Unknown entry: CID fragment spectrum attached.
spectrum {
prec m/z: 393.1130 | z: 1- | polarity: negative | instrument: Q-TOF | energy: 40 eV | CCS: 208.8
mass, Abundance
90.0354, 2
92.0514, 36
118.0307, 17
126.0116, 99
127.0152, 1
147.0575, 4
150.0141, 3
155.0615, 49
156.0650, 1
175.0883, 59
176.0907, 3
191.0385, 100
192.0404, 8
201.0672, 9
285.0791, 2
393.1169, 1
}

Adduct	[M-H]-
Formula	C21H19ClN4O2
Smiles	Cc1c(C(=O)Nc2ccc(C(=O)NC3CC3)cc2)cnn1-c1ccccc1Cl
Name	1-(2-chlorophenyl)-N-[4-(cyclopropylcarbamoyl)phenyl]-5-methyl-1H-pyrazole-4-carboxamide
